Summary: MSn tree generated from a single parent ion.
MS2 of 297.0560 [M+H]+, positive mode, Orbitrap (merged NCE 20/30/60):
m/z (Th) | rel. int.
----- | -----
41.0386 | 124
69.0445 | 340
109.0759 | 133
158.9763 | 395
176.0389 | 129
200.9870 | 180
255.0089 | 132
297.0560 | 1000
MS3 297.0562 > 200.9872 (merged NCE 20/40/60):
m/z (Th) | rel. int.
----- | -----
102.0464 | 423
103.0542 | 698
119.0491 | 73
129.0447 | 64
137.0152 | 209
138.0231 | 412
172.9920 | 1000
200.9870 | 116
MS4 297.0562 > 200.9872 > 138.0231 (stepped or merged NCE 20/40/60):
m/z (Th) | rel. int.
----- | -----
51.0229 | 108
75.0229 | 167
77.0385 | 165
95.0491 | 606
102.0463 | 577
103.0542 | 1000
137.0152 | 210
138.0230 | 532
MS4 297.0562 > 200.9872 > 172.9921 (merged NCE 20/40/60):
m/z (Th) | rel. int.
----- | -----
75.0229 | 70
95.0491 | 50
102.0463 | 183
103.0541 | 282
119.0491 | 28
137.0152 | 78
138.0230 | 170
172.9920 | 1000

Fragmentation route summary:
C14H15Cl2N2O+ -(C5H8N2)-> C9H7Cl2O+ -(CClO)-> C8H7Cl+
C14H15Cl2N2O+ -(C5H8N2)-> C9H7Cl2O+ -(CO)-> C8H7Cl2+
Q: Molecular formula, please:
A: C14H14Cl2N2O
Q: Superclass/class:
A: Benzenoids > Benzene and substituted derivatives > Benzylethers
Q: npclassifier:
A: Alkaloids / Histidine alkaloids / Imidazole alkaloids
Q: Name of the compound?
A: Enilconazole
Q: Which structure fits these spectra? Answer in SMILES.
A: C=CCOC(Cn1ccnc1)c1ccc(Cl)cc1Cl
